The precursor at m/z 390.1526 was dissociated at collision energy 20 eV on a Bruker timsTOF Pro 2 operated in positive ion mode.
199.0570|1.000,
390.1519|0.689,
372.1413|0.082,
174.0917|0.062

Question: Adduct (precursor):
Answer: [M+H]+
Question: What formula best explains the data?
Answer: C21H21F2NO4
Question: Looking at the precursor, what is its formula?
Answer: C21H22F2NO4+
Question: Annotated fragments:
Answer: 372.1413 C21H20F2NO3+; 199.0570 C10H9F2O2+; 174.0917 C11H12NO+
Question: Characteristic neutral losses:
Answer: H2O (water) to 372.1413
Question: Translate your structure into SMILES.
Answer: C1(C(=O)O)CN(C(=O)c2cc(C)c(OC(F)F)c(C)c2)CC1c1ccccc1
